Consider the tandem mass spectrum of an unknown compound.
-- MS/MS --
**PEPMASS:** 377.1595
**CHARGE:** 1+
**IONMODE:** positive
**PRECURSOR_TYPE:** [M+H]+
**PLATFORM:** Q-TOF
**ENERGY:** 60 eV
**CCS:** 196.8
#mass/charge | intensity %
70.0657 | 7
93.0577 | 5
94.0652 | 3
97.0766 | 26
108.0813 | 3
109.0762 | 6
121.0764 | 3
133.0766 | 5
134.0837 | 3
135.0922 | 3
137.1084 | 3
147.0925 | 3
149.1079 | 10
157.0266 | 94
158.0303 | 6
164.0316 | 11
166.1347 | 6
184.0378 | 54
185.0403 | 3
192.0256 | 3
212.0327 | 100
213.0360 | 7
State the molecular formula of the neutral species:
C19H19F3N4O
Proper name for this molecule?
2-[2-(1,3-dimethyl-1H-pyrazol-4-yl)pyrrolidine-1-carbonyl]-6-(trifluoromethyl)-1H-indole
Assigned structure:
Cc1nn(C)cc1C1CCCN1C(=O)c1cc2ccc(C(F)(F)F)cc2[nH]1
